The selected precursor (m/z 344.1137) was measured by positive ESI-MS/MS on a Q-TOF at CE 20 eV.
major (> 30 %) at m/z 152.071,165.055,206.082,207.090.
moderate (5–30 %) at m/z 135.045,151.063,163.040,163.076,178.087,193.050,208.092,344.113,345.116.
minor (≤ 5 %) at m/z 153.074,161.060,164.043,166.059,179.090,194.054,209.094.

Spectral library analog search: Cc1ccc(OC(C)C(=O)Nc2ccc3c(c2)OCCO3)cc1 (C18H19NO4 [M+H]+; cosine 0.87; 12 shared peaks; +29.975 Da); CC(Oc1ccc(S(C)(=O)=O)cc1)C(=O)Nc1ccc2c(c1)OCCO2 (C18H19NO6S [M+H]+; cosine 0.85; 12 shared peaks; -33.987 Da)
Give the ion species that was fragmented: [M+H]+
Neutral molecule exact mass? 343.1056
Formulas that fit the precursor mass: C18H17NO6 (+2.4 ppm), C9H16F3N7O2S (+7.6 ppm), C11H22FN3O4S2 (+8.3 ppm); 69 CHNOPSFCl formulas within 10 ppm
What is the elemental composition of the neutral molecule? C18H17NO6
2D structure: CC(Oc1ccc2c(c1)OCO2)C(=O)Nc1ccc2c(c1)OCCO2
